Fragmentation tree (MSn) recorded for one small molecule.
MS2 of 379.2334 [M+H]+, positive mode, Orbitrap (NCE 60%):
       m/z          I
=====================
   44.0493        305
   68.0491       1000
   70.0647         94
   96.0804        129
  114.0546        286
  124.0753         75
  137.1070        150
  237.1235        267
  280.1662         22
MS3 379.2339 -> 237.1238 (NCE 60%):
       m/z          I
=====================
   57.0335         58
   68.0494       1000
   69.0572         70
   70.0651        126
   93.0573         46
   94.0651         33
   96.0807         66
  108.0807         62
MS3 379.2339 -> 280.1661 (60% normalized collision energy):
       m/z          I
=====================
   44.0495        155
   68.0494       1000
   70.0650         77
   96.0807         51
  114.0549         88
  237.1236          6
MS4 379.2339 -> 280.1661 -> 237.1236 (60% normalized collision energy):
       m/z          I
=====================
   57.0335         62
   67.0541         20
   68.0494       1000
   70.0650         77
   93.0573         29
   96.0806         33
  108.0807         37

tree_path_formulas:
C19H31N4O4+ -(C7H14N2O)-> C12H17N2O3+
C19H31N4O4+ -(C5H9NO)-> C14H22N3O3+ -(C2H5N)-> C12H17N2O3+
Formula	C19H30N4O4
Smiles	CCC(=O)N1CC2OC(=O)N(C3CCN(CC(=O)N(C)C4CC4)CC3)C2C1
